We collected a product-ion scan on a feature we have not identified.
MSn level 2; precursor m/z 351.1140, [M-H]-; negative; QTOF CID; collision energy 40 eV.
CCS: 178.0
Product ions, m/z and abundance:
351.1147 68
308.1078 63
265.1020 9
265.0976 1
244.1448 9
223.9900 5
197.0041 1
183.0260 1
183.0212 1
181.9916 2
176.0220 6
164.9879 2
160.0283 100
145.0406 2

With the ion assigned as [M-H]-, the free molecule has mass 351.1140 + 1.0073 = 352.1213.
Formula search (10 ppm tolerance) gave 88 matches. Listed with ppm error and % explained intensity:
C14H18FN6O2P 0.0 ppm, 98%
C10H23F3N4O2S2 -0.5 ppm, 95%
C15H18ClFN6O -0.5 ppm, 98%
C15H20N4O4S +2.1 ppm, 100%
Of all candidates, C15H20N4O4S explains the product ions best (+2.1 ppm, RDBE 8).
How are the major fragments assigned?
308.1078 C14H18N3O3S-, loss of CHNO
160.0283 C8H4N2O2-, loss of C7H15N2O2S
Fragment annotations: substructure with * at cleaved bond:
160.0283 *c1ccc2[nH]c(=O)[nH]c(=O)c2c1
The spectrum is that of 2,4-dioxo-N-[2-(piperidin-3-yl)ethyl]-1,2,3,4-tetrahydroquinazoline-6-sulfonamide, C15H20N4O4S, SMILES c1(=O)[nH]c(=O)c2cc(S(=O)(=O)NCCC3CCCNC3)ccc2[nH]1.
